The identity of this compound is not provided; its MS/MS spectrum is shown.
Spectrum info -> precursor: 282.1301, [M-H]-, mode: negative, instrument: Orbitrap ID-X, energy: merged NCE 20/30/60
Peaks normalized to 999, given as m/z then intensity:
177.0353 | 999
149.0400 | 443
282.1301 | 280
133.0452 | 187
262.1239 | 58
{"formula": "C15H19F2NO2", "smiles": "CC(C)(C)N1CC(C(=O)O)C(c2ccc(F)cc2F)C1"}
